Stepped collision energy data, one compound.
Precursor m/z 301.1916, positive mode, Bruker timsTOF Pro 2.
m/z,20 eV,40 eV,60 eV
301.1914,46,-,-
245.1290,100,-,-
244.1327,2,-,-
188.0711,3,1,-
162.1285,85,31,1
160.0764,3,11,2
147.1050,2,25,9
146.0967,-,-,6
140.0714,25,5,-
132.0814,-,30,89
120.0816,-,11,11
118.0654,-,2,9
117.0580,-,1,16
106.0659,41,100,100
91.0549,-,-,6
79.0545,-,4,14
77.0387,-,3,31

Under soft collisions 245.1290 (C14H17N2O2+) leads; under hard collisions 106.0659 (C7H8N+) leads.
{"adduct": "[M+H]+", "fragments": "245.1290 C14H17N2O2+, 162.1285 C11H16N+, 160.0764 C10H10NO+, 147.1050 C10H13N+, 140.0714 C7H10NO2+, 132.0814 C9H10N+, 120.0816 C8H10N+, 117.0580 C8H7N+", "formula": "C18H24N2O2", "smiles": "CCC(C)c1ccccc1N1CC(C(=O)NC2CC2)CC1=O", "name": "1-[2-(butan-2-yl)phenyl]-N-cyclopropyl-5-oxopyrrolidine-3-carboxamide"}
